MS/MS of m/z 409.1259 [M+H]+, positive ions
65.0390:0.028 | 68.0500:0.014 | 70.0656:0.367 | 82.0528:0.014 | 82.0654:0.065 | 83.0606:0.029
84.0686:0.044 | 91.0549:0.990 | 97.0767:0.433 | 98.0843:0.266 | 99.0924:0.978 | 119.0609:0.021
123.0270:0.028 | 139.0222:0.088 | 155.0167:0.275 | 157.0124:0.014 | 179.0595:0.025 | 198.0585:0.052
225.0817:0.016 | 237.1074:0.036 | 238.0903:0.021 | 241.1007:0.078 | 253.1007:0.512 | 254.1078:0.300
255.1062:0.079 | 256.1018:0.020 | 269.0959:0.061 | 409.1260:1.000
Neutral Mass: 408.1177
Candidate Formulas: C19H24N2O4S2 (+2.1 ppm), C22H18F2N4S (-8.3 ppm), C16H25ClF4O3S (+9.1 ppm); 202 CHNOPSFCl formulas within 10 ppm
Formula: C19H24N2O4S2
Fragments: 254.1078 C12H18N2O2S+, 253.1007 C12H17N2O2S+, 155.0167 C7H7O2S+, 99.0924 C5H11N2+, 98.0843 C5H10N2+, 97.0767 C5H9N2+, 91.0549 C7H7+, 70.0656 C4H8N+
Groups: sulfonamide, benzene ring, piperazine
Smiles: Cc1ccc(S(=O)(=O)N2CCN(S(=O)(=O)c3ccc(C)cc3)C(C)C2)cc1
Instrument: Bruker timsTOF Pro 2
Collision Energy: 20/40/60 eV combined
Ccs: 190.0
